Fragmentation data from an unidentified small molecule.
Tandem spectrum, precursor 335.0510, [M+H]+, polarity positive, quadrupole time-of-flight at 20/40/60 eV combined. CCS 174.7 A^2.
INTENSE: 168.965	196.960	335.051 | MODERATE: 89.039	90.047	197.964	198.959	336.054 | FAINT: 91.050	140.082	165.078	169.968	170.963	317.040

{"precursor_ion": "C14H16BrN4O+", "fragments": "196.960 C8H6BrO+, 168.965 C7H6Br+, 90.047 C7H6+", "formula": "C14H15BrN4O", "rdbe": "9", "smiles": "Cc1cc(Br)cc(C(=O)Nc2nnc3n2CCCC3)c1"}
